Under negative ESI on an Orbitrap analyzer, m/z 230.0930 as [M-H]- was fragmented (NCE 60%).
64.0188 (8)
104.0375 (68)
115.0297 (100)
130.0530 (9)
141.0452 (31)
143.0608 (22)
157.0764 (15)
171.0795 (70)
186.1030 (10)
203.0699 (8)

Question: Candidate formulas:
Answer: C9H17ClF3N (+0.5 ppm), C7H14ClN7 (+1.5 ppm), C12H13N3O2 (-2.2 ppm), C7H13F4N3O (+3.5 ppm)
Question: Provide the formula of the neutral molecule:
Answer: C12H13N3O2
Question: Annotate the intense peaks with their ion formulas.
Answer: 203.0699 C10H9N3O2-, 186.1030 C11H12N3-, 171.0795 C10H9N3-, 157.0764 C10H9N2-, 143.0608 C9H7N2-, 141.0452 C9H5N2-, 130.0530 C8H6N2-
Question: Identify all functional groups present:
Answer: carboxylic acid, pyridine, pyrazole
Question: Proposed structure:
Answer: Cc1nn(C)c2nc(C3CC3)cc(C(=O)O)c12
